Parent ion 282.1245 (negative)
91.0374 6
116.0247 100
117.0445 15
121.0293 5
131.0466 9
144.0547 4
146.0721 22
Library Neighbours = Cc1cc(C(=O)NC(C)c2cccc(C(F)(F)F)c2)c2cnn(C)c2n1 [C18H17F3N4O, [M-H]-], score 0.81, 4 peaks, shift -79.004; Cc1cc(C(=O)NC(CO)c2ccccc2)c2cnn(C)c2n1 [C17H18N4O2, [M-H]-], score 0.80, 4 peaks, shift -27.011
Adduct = [M-H]-
Neutral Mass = 283.1321
Candidate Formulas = C16H17N3O2 (-1.1 ppm), C11H18ClN7 (+2.0 ppm), C8H18FN5O5 (+9.1 ppm), C10H19F2N3O4 (-9.1 ppm), C8H22ClN7S (-9.9 ppm); 22 CHNOPSFCl formulas within 10 ppm
Formula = C16H17N3O2
Fragments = 146.0721 C8H8N3-, 144.0547 C8H6N3-, 131.0466 C7H5N3-, 121.0293 C7H5O2-, 117.0445 C7H5N2-
Name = 2-{[(3-hydroxy-4-methoxyphenyl)methyl](methyl)amino}-6-methylpyridine-3-carbonitrile
Smiles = COc1ccc(CN(C)c2nc(C)ccc2C#N)cc1O
Instrument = Bruker timsTOF Pro 2
Collision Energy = 60 eV
Ccs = 174.7
